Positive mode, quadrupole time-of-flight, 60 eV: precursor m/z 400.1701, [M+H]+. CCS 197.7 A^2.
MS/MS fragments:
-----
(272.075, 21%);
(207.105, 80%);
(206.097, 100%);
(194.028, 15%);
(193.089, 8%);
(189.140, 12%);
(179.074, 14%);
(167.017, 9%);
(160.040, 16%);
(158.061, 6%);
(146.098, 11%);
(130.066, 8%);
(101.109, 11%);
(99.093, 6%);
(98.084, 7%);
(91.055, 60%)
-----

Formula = C21H25N3O3S
Smiles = CN1CCN(C(C(=O)Nc2ccc3c(c2)S(=O)(=O)CC3)c2ccccc2)CC1
Name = N-(1,1-dioxo-2,3-dihydro-1lambda6-benzothiophen-6-yl)-2-(4-methylpiperazin-1-yl)-2-phenylacetamide
